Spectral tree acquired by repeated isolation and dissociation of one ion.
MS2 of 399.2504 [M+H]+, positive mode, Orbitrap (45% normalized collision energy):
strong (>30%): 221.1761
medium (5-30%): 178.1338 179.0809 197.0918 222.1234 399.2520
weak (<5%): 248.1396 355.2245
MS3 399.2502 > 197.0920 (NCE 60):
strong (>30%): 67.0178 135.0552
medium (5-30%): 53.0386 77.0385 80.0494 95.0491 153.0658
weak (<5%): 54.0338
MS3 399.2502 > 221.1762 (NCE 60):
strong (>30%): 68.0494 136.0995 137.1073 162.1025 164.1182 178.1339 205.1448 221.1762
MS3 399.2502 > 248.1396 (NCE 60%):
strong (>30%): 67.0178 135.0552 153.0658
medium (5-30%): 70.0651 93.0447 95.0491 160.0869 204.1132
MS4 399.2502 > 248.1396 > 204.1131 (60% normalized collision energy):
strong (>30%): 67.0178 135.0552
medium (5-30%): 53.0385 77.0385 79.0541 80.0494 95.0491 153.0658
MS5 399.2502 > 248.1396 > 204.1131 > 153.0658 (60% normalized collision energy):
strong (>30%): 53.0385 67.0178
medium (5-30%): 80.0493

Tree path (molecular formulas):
C21H31N6O2+ -(C9H10N2O2)-> C12H21N4+
C21H31N6O2+ -(C8H13N3)-> C13H18N3O2+ -(C2H4O)-> C11H14N3O+
formula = C21H30N6O2
smiles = Cc1cc(N2CCN(C(=O)c3n[nH]c4c3CC(C)OC4C)CC2)nc(C(C)C)n1
